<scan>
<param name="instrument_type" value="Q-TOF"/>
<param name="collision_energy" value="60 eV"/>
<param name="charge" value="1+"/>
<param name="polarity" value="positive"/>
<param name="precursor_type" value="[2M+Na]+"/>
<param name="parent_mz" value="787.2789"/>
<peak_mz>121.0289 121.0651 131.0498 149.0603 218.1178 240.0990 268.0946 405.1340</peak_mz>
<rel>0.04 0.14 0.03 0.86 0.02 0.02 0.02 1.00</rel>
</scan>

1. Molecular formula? C20H19FN4O3
2. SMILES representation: CCOc1ccccc1C(=O)N1CCCC1c1nc(-c2ccc(F)cn2)no1
